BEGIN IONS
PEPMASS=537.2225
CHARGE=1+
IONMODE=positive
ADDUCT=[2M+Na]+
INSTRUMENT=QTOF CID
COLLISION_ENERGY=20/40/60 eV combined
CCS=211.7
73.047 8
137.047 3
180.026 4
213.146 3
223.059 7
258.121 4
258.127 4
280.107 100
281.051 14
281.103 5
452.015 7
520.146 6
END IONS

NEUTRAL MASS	257.1164
FORMULA	C14H15N3O2
